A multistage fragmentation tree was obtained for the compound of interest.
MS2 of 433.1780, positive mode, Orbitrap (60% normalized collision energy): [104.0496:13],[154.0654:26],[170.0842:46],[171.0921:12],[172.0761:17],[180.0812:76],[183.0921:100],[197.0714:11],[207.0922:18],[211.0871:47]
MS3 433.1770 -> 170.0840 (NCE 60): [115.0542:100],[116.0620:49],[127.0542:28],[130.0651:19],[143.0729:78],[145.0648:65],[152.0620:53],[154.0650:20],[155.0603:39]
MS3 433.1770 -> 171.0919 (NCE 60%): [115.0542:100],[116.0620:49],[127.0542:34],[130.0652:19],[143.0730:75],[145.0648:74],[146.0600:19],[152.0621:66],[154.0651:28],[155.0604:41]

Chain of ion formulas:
C26H21N6O+ -(C15H11N4O)-> C11H10N2+
C26H21N6O+ -(C15H10N4O)-> C11H11N2+
ADDUCT	[M+H]+
FORMULA	C26H20N6O
SMILES	O=C(Cn1nnc(-c2ccncc2)c1-c1ccccc1)Nc1ccc(-c2ccccc2)cn1
NAME	IWP-O1
